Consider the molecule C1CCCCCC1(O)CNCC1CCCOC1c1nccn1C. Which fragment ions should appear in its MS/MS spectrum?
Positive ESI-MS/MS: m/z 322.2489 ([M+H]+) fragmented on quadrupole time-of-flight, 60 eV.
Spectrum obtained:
179.1186:999 111.0556:853 167.1186:651 121.0763:539 122.0837:485 95.0607:476 83.0607:459 149.1075:379 67.0543:363 107.0605:351 133.0763:318 96.0679:309 79.0543:226 137.0715:223 109.1018:219
Ion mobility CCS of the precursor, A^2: 179.2
